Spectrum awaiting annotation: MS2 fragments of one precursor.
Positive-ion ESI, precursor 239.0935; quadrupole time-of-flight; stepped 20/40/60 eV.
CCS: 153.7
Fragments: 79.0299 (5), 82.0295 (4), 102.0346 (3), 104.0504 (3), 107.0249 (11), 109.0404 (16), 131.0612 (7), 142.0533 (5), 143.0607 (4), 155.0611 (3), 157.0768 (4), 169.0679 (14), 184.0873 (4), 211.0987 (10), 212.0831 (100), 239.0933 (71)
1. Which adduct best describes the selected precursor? [M+H]+
2. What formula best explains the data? C13H10N4O
3. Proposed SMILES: CN(C(=O)c1cncnc1)c1ccccc1C#N
